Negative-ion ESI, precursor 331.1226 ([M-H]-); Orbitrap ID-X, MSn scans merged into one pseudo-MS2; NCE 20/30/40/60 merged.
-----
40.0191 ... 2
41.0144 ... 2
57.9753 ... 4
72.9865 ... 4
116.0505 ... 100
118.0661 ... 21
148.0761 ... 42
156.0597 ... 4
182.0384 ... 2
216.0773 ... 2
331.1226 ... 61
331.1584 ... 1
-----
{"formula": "C16H20N4O2S", "fragments": "156.0597 C6H10N3S-; 148.0761 C9H10NO-; 118.0661 C8H8N-; 116.0505 C8H6N-", "smiles": "C1C(CO)c2ccccc2N1C(=O)Nc1nnc(CCCC)s1"}
